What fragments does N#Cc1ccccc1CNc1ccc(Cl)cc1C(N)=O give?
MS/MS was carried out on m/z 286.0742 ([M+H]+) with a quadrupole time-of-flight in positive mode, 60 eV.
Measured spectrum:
| m/z | rel. int. | ion |
|---|---|---|
| 75.0230 | 21 | C6H3+ |
| 77.0388 | 13 | C6H5+ |
| 89.0387 | 43 | C7H5+ |
| 102.0339 | 16 | C7H4N+ |
| 110.9999 | 34 | C6H4Cl+ |
| 116.0499 | 57 | C8H6N+ |
| 125.0031 | 17 |  |
| 165.0703 | 16 |  |
| 178.0658 | 19 | C13H8N+ |
| 179.0725 | 23 | C13H9N+ |
| 192.0810 | 16 | C14H10N+ |
| 205.0766 | 100 | C14H9N2+ |
| 227.0504 | 14 | C14H10ClN+ |
| 233.0712 | 35 | C15H9N2O+ |
| 234.0763 | 18 |  |
| 239.0378 | 26 | C14H8ClN2+ |
| 240.0439 | 16 | C14H9ClN2+ |
| 241.0426 | 14 |  |
| 268.0406 | 15 | C15H9ClN2O+ |
